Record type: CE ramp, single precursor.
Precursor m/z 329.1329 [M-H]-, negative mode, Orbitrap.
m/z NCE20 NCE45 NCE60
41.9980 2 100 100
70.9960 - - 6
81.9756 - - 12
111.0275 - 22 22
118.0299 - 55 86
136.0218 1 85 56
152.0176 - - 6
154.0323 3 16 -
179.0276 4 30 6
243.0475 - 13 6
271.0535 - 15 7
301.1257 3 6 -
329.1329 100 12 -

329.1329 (C18H21N2O2S-) is most intense at low collision energy but is overtaken by 41.9980 (CNO-) at high collision energy.
1. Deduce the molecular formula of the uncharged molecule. C18H22N2O2S
2. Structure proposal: CCCCOc1cccc(C=NNC(=O)c2csc(C)c2C)c1
